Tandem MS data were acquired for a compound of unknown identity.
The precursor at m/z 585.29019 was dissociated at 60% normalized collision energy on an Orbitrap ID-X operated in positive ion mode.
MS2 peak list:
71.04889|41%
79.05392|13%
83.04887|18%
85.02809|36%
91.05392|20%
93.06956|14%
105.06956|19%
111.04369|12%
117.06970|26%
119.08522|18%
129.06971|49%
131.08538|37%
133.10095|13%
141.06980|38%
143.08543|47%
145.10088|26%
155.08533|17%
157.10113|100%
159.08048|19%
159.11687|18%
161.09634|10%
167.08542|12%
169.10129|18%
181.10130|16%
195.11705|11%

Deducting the [M+H]+ adduct from the precursor gives 585.29019 - 1.0073 = 584.2829 Da.
Candidate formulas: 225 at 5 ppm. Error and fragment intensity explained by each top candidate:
C23H37FN10O7 -0.3 ppm, 100%
C29H44O12 -0.6 ppm, 100%
C35H46Cl2O3 +0.9 ppm, 100%
Fragment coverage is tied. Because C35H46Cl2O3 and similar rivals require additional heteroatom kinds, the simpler C29H44O12 is chosen (-0.6 ppm; RDBE 8).
MS2 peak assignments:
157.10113 C12H13+, loss of C17H32O12
143.08543 C11H11+, loss of C18H34O12
141.06980 C11H9+, loss of C18H36O12
131.08538 C10H11+, loss of C19H34O12
129.06971 C10H9+, loss of C19H36O12
85.02809 C4H5O2+, loss of C25H40O10
71.04889 C4H7O+, loss of C25H38O11
The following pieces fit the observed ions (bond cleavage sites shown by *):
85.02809 *C1=CC(=O)OC1
Output: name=ouabain; formula=C29H44O12; smiles=CC1OC(OC2CC(O)C3(CO)C4C(O)CC5(C)C(C6=CC(=O)OC6)CCC5(O)C4CCC3(O)C2)C(O)C(O)C1O
Biosynthetic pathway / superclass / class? Terpenoids > Steroids > Cardenolides
